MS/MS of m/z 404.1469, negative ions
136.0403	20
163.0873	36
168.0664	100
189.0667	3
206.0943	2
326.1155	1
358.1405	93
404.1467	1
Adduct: [M+HCOO]-
Candidate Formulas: C17H27FNO2PS (+0.8 ppm), C18H21N3O5 (+1.6 ppm), C13H27FNO7P (-6.2 ppm); 70 CHNOPSFCl formulas within 10 ppm
Formula: C18H21N3O5
Precursor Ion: C19H22N3O7-
Rdbe: 10
Smiles: c1cccc(C(=O)NCCNC(=O)NCc2cc(C(=O)OC)c(C)o2)c1
Instrument: Bruker timsTOF Pro 2
Collision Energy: 20 eV
Ccs: 200.2
